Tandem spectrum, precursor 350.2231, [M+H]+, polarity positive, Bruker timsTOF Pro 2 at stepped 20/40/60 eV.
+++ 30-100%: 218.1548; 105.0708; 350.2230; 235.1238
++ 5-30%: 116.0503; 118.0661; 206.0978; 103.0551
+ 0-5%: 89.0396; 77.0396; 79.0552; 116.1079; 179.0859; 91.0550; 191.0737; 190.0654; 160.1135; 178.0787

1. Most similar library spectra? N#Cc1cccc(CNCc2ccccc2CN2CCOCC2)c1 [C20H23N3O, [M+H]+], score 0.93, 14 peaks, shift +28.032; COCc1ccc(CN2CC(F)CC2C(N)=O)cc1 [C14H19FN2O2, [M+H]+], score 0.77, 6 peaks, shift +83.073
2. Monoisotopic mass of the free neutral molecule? 349.2154
3. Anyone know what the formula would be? C22H27N3O
4. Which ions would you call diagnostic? 77.0396 = phenyl
5. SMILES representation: CC1CN(Cc2ccccc2CNCc2cccc(C#N)c2)CC(C)O1
